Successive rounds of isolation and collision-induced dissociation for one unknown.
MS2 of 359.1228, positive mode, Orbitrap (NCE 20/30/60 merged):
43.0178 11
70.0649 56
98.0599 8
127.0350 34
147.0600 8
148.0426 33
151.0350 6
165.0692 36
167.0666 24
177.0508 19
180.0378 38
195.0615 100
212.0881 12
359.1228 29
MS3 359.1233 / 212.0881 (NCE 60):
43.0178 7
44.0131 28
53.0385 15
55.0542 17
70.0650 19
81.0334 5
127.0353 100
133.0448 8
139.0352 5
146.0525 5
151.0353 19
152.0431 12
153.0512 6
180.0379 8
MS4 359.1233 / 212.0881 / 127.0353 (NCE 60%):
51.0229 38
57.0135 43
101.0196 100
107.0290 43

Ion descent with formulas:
C16H21F2N2O3S+, minus C5H9NO2S gives C11H12F2NO+, minus C4H7NO gives C7H5F2+
1. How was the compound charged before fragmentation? [M+H]+
2. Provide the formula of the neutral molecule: C16H20F2N2O3S
3. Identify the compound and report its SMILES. N(C1CC(NC(=O)C2CC2(C)c2ccc(F)c(F)c2)C1)S(C)(=O)=O
